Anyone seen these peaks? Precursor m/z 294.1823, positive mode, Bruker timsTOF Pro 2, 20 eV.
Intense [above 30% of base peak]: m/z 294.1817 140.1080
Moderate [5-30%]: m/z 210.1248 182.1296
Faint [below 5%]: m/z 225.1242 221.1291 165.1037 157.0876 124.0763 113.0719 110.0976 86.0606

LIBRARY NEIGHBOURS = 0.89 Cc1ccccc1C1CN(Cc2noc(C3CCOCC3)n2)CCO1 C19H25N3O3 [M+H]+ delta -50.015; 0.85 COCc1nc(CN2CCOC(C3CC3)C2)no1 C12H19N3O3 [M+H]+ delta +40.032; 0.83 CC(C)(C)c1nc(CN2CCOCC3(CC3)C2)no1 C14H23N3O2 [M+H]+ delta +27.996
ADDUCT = [M+H]+
CANDIDATE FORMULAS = C12H24FN3O4 (-0.2 ppm), C15H23N3O3 (+3.7 ppm), C15H23F4N (-5.6 ppm), C12H27N3O3S (-7.8 ppm); 14 CHNOPSFCl formulas within 10 ppm
FORMULA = C15H23N3O3
GROUPS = tertiary amine; morpholine
SMILES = O1CCC(c2nc(CN3CCOC(C4CC4)C3)no2)CC1
